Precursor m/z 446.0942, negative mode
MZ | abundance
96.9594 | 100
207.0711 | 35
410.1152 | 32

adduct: [M+Cl]-
candidate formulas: C19H23FNO6P (+0.2 ppm), C21H21N3O4S (-1.2 ppm), C14H18FN9O3S (+2.6 ppm), C15H24Cl2F5N3 (-4.7 ppm); 88 CHNOPSFCl formulas within 5 ppm
formula: C21H21N3O4S
precursor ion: C21H21ClN3O4S-
name: N-[4-({[5-(2H-1,3-BENZODIOXOL-5-YL)-1,3,4-OXADIAZOL-2-YL]METHYL}SULFANYL)PHENYL]PENTANAMIDE
smiles: CCCCC(=O)Nc1ccc(SCc2nnc(-c3ccc4c(c3)OCO4)o2)cc1
instrument: Orbitrap ID-X
collision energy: NCE 20
